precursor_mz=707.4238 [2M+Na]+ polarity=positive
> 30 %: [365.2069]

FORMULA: C18H26N6O
INSTRUMENT: Bruker timsTOF Pro 2
COLLISION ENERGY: 40 eV
CCS: 262.7
